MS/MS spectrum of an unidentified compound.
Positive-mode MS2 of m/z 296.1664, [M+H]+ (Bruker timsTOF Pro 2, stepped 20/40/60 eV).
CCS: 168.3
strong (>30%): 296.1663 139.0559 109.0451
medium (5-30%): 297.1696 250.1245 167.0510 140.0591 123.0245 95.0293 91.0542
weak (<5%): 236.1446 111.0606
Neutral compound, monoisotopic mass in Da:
295.1584
Formula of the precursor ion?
C16H23FNO3+
Neutral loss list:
C2H6O (ethanol) to 250.1245
Which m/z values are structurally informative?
109.0451 = fluorobenzyl, 91.0542 = benzyl/tropylium
Q: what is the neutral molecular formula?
C16H22FNO3
Give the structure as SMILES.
CCOC1CCN(C(C(=O)OC)c2ccc(F)cc2)CC1
